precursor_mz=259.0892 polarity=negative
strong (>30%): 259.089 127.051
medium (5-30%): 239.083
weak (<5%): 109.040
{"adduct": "[M-H]-", "formula": "C11H14F2N2O3", "precursor_ion": "C11H13F2N2O3-", "fragments": "239.083 C11H12FN2O3-, 127.051 C5H7N2O2-", "smiles": "O=C1CCC(NC(=O)C2CCC(F)(F)C2)C(=O)N1", "instrument": "Orbitrap ID-X", "collision_energy": "NCE 20%"}
